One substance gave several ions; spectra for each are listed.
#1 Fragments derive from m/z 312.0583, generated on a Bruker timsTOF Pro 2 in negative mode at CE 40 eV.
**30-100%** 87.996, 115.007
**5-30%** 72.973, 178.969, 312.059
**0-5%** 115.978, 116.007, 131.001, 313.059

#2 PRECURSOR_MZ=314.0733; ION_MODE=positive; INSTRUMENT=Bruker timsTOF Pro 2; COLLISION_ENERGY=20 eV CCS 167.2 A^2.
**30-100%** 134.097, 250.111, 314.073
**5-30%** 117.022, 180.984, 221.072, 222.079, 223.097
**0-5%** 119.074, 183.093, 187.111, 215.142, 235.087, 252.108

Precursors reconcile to 313.0656 from 312.0583 as [M-H]-, 313.0660 from 314.0733 as [M+H]+.
1. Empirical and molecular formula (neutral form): C13H16ClN3O2S
2. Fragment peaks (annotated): from the [M-H]- precursor, 178.969 C4H4ClN2O2S-, 115.007 C4H4ClN2-
3. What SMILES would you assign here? CCc1cccc(C)c1NS(=O)(=O)c1c(Cl)cnn1C
